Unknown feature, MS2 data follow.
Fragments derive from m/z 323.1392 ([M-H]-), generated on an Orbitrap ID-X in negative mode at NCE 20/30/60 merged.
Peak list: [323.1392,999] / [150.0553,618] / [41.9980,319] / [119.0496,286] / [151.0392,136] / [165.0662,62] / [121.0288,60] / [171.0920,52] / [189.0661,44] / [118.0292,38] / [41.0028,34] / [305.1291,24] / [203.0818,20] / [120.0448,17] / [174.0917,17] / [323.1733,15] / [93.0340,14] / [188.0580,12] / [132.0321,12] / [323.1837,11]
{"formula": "C19H20N2O3", "groups": "amide, alcohol, methoxy, benzene ring", "smiles": "CCC1=NN(C(=O)c2ccc(OC)cc2)C(O)(c2ccccc2)C1"}
